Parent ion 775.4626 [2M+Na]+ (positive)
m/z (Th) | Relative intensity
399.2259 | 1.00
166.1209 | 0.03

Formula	C21H32N2O4
Fragments	399.2259 C21H32N2NaO4+, 166.1209 C8H17NNaO+
Smiles	CC(C)COC1CCN(C(=O)NCC(C)(C)c2ccc3c(c2)OCCO3)C1
Instrument	Bruker timsTOF Pro 2
Collision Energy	60 eV
Ccs	273.6
